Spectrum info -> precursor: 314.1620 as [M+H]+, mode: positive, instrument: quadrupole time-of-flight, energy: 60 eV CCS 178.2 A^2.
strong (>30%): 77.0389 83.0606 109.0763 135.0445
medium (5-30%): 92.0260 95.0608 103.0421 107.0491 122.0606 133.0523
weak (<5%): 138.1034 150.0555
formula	C16H19N5O2
rdbe	10
groups	methoxy, secondary amine, benzene ring, pyrazole
smiles	COc1ccc(-c2nnc(CNCCn3cc(C)cn3)o2)cc1
